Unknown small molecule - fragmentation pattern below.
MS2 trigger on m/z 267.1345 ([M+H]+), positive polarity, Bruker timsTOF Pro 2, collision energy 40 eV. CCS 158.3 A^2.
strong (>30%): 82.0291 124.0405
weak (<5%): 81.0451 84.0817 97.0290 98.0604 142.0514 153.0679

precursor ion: C13H19N2O4+
formula: C13H18N2O4
smiles: Cc1noc(C)c1C(=O)N(CCC(=O)O)CC1CC1
